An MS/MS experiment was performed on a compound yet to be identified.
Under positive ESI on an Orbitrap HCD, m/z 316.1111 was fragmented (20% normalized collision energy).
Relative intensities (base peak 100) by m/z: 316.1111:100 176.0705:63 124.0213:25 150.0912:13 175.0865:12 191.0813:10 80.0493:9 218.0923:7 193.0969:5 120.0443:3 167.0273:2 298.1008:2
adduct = [M+H]+
formula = C16H17N3O2S
smiles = CCC(=O)Nc1ccc(C(=O)NN=Cc2sccc2C)cc1
